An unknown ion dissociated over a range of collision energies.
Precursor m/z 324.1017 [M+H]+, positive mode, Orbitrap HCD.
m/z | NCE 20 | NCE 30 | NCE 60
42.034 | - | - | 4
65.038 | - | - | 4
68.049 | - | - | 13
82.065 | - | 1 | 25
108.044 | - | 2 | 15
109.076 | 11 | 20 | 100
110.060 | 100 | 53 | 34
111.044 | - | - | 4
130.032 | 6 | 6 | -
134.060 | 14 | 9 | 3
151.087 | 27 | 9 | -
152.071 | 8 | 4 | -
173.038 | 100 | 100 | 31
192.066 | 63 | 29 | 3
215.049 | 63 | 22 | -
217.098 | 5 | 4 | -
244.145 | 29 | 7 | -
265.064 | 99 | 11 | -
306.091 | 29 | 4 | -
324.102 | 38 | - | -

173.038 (C6H9N2O2S+) rules the low-energy spectrum, and 109.076 (C6H9N2+) rules the high-energy one.
{"fragments": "306.091 C14H16N3O3S+, 265.064 C12H13N2O3S+, 244.145 C14H18N3O+, 215.049 C8H11N2O3S+, 173.038 C6H9N2O2S+, 151.087 C8H11N2O+, 134.060 C8H8NO+, 110.060 C6H8NO+", "formula": "C14H17N3O4S", "smiles": "CC1=NS(=O)(=O)NC(C)=C1CCC(=O)Nc1ccc(O)cc1"}
